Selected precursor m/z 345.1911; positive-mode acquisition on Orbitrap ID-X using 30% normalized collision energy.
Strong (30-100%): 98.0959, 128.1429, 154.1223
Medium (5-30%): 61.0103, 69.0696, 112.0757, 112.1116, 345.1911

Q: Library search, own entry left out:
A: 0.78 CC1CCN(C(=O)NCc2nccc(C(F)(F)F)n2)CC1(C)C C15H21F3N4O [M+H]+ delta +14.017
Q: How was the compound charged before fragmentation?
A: [M+H]+
Q: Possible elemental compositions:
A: C13H25ClN8O (-0.5 ppm), C18H24N4O3 (-3.0 ppm), C12H29ClN4O5 (+3.4 ppm), C16H23F3N4O (+4.1 ppm); 24 CHNOPSFCl formulas within 5 ppm
Q: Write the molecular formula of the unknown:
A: C18H24N4O3
Q: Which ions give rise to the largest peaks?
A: 154.1223 C9H16NO+; 128.1429 C8H18N+; 98.0959 C6H12N+
Q: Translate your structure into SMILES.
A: CC1CCN(C(=O)Nc2ccc(C3=NNC(=O)CO3)cc2)CC1(C)C
